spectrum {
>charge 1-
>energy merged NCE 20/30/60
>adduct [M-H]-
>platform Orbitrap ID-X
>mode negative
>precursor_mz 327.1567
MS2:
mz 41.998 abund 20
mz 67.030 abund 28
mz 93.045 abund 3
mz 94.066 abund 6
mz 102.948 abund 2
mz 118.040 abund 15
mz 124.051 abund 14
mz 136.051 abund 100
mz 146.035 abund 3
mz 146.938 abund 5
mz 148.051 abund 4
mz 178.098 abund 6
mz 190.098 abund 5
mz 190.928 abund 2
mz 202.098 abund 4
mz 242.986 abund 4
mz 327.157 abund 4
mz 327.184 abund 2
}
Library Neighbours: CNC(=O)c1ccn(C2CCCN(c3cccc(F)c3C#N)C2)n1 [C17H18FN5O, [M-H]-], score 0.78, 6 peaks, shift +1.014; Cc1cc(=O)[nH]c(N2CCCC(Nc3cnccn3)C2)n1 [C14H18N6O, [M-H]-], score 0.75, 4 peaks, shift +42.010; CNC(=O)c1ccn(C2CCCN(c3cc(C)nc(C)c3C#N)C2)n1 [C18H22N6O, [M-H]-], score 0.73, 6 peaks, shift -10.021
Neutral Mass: 328.1648
Formula: C16H20N6O2
Smiles: CNC(=O)c1ccn(C2CCCN(c3ccncc3C(N)=O)C2)n1
